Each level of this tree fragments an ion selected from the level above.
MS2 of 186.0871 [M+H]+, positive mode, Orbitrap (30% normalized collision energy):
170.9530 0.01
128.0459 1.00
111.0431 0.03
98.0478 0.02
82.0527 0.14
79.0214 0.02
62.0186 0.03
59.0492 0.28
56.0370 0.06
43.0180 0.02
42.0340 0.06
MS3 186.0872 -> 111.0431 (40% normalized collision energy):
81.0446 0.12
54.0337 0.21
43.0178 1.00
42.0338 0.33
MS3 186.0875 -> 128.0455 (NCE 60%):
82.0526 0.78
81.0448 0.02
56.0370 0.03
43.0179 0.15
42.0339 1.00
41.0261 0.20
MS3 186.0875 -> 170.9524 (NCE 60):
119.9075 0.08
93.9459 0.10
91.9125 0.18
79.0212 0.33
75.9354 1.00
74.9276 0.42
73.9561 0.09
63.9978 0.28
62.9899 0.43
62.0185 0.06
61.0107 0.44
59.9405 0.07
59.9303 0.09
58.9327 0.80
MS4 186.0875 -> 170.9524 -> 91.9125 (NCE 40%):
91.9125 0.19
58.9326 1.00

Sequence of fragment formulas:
C7H12N3O3+ -(C3H6O)-> C4H6N3O2+
Which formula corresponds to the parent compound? C7H11N3O3
Which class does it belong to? Azoles / Imidazoles
Predicted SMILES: Cc1ncc([N+](=O)[O-])n1CC(C)O
Structure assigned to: Secnidazole
